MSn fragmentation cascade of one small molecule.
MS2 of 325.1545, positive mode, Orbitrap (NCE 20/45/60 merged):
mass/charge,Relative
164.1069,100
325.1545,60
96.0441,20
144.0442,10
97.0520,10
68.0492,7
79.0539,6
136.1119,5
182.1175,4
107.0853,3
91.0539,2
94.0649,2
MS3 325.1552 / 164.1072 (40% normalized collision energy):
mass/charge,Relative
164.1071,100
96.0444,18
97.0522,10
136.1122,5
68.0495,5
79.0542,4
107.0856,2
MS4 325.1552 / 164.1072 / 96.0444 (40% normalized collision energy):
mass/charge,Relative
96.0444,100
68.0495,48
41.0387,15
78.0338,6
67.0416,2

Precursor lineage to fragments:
C19H21N2O3+, minus C9H7NO2 gives C10H14NO+, minus C5H8 gives C5H6NO+
{"adduct": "[M+H]+", "formula": "C19H20N2O3", "name": "dolasetron", "smiles": "O=C(OC1CC2CC3CC(C1)N2CC3=O)c1c[nH]c2ccccc12"}
